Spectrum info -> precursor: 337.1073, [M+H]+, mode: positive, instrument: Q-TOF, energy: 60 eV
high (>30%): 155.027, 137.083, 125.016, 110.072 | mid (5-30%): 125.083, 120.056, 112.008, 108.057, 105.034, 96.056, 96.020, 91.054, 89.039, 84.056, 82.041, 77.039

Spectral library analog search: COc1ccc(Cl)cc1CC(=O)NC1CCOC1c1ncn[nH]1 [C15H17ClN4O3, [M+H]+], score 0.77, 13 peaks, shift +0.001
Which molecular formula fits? C15H17ClN4O3
Exercise: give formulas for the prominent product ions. 155.027 C8H8ClO+, 137.083 C6H9N4+, 125.016 C7H6Cl+, 110.072 C5H8N3+, 105.034 C7H5O+
Hallmark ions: 125.016 = chlorobenzyl, 91.054 = benzyl/tropylium
Report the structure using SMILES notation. COc1cc(CC(=O)NC2CCOC2c2ncn[nH]2)ccc1Cl
